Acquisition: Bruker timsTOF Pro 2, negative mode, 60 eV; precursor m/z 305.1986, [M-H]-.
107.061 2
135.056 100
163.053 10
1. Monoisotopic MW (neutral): 306.2056
2. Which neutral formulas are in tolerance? C16H26N4O2 (+1.0 ppm), C13H27FN4O3 (-2.8 ppm), C14H31N2O3P (-4.4 ppm), C14H25F3N4 (+9.0 ppm); 12 CHNOPSFCl formulas within 10 ppm
3. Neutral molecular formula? C16H26N4O2
4. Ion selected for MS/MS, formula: C16H25N4O2-
5. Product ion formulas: 163.053 C8H7N2O2-, 135.056 C7H7N2O-
6. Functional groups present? amide, tertiary amine, piperazine, pyrimidine
7. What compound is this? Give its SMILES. Cc1nc(C)c(CC(=O)N2CCN(CC(C)C)CC2)c(=O)[nH]1
